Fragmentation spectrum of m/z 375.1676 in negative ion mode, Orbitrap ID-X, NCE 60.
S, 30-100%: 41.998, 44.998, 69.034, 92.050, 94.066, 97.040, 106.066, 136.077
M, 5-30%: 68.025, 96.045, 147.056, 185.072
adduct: [M+HCOO]-
precursor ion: C18H23N4O5-
fragments: 147.056 C8H7N2O-; 136.077 C8H10NO-; 106.066 C7H8N-; 69.034 C4H5O-; 68.025 C2H2N3-; 41.998 CNO-
formula: C17H22N4O3
rdbe: 9
smiles: CC(NC(=O)Cn1cc(C2(O)CCOCC2)nn1)c1ccccc1
